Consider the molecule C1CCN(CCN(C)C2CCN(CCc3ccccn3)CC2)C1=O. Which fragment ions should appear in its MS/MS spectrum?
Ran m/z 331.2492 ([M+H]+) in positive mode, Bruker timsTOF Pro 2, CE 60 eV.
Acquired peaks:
78.0342[124] / 84.0812[77] / 94.0654[93] / 96.0810[378] / 106.0655[999] / 112.0762[683] / 117.0576[295] / 118.0652[171] / 130.0654[70] / 131.0734[113] / 133.0769[83] / 146.0968[186]
CCS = 179.1
